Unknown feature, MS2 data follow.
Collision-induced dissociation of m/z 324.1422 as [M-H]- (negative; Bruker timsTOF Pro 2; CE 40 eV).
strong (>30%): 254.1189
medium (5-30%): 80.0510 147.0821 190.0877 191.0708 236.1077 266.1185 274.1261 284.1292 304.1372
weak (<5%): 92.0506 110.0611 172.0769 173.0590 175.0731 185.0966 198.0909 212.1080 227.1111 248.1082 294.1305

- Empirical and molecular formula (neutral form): C17H21F2NO3
- Annotated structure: C1CN(C(=O)c2ccc3c(c2O)CCCC3)CC(CO)C1(F)F
- Name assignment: 2-[4,4-difluoro-3-(hydroxymethyl)piperidine-1-carbonyl]-5,6,7,8-tetrahydronaphthalen-1-ol
